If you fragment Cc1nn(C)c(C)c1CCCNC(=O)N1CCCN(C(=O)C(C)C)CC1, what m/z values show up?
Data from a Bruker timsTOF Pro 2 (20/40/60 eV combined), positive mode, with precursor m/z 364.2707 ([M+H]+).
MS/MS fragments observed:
84.0817[2.9%] / 99.0559[2.6%] / 99.0923[3.6%] / 101.1080[35.0%] / 123.0922[7.5%] / 127.0873[20.4%] / 128.1076[8.6%] / 151.1235[3.0%] / 171.1498[16.9%] / 194.1296[35.0%] / 364.2717[100.0%]
